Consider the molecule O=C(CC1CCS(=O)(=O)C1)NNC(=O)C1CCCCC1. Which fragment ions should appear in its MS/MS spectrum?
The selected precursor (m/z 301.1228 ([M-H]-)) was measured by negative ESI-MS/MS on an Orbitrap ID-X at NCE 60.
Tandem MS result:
{"ms2": [[41.9980,9],[63.9619,72],[64.9697,14],[78.9853,17],[95.0496,3],[141.1026,100]]}
